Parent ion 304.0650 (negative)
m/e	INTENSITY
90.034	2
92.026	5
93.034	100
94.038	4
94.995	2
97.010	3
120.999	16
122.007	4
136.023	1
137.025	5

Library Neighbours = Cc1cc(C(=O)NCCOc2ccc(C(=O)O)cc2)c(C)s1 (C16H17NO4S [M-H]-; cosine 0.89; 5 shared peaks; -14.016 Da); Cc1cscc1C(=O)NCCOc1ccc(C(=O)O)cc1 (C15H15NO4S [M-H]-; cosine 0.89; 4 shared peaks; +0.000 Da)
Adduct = [M-H]-
Neutral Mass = 305.0722
Formula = C15H15NO4S
Groups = carboxylic acid; amide; benzene ring; thiophene
Name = 4-{2-[(5-methylthiophen-2-yl)formamido]ethoxy}benzoic acid
Smiles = Cc1ccc(C(=O)NCCOc2ccc(C(=O)O)cc2)s1
Instrument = Bruker timsTOF Pro 2
Collision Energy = 40 eV
Ccs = 188.5
